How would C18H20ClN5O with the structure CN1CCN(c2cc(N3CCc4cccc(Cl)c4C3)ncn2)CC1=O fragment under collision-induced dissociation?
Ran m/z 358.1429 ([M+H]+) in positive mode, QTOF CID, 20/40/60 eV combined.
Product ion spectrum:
{"peak_mz": [358.1443, 287.1063, 220.1200, 273.0908, 149.0831, 163.0983, 115.0551, 136.0872, 330.1491, 116.0625, 135.0673], "i": [100, 21, 20, 12, 9, 4, 3, 3, 3, 3, 3], "assignment": ["C18H21ClN5O+", "C15H16ClN4+", "C10H14N5O+", "C14H14ClN4+", "", "C8H11N4+", "C9H7+", "C7H10N3+", "C17H21ClN5+", "C9H8+", "C6H7N4+"]}
Collision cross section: 189.7
